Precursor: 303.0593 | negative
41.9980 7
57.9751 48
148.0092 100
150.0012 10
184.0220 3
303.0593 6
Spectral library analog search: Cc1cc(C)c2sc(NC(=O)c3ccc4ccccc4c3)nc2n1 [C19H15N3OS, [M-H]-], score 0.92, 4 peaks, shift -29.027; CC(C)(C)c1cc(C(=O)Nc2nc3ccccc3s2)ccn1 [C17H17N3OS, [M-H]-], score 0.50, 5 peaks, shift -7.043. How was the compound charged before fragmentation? [M-H]-. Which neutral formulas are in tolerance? C7H12ClF3N6O2 (+1.1 ppm), C9H16Cl2F2N4O (-1.1 ppm), C18H12N2OS (-1.5 ppm), C9H18ClFN2O4S (+1.9 ppm), C11H14F5O2P (+4.7 ppm); 33 CHNOPSFCl formulas within 5 ppm. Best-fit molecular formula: C18H12N2OS. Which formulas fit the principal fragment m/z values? 148.0092 C7H4N2S-; 41.9980 CNO-. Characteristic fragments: 41.9980 = cyanate. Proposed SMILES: O=C(Nc1nc2ccccc2s1)c1ccc2ccccc2c1. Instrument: Orbitrap ID-X. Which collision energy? NCE 60.
